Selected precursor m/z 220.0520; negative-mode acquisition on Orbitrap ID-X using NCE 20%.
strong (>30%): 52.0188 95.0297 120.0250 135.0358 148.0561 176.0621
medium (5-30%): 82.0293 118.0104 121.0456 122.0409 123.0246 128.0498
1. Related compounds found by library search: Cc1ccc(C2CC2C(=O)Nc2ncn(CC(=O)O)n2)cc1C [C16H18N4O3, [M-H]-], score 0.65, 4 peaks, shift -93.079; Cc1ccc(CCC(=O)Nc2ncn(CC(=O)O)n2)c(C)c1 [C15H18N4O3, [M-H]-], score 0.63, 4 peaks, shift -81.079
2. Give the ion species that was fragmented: [M-H]-
3. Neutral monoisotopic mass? 221.0601
4. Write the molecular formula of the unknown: C10H8FN3O2
5. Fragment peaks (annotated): 176.0621 C9H7FN3-; 95.0297 C6H4F-
6. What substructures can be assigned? carboxylic acid, benzene ring, aryl fluoride
7. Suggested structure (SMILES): O=C(O)c1cn(Cc2cccc(F)c2)nn1
